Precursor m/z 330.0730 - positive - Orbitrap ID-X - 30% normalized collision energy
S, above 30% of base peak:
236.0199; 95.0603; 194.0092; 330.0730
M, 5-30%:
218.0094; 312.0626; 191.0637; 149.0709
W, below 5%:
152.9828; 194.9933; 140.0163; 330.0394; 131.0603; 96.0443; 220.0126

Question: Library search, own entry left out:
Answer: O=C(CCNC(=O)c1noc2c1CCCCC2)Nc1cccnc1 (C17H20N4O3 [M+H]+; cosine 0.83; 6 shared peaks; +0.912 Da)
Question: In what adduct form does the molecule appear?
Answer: [M+H]+
Question: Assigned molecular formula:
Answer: C16H15N3OS2
Question: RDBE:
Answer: 11
Question: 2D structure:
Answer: Cc1nc(-c2cccs2)c(CCC(=O)Nc2ccccn2)s1
